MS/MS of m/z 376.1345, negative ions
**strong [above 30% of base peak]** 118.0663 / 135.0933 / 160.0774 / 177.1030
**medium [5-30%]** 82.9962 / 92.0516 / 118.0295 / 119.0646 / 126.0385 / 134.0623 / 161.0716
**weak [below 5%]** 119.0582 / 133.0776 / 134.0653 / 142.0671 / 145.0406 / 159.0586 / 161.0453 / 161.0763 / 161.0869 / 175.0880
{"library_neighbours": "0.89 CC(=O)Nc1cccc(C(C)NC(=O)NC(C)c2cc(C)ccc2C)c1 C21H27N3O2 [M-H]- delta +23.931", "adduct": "[M+HCOO]-", "formula": "C17H21N3O2S", "smiles": "CC(=O)Nc1cccc(C(C)NC(=O)NC(C)c2cccs2)c1", "instrument": "Bruker timsTOF Pro 2", "collision_energy": "60 eV", "ccs": "192.8"}
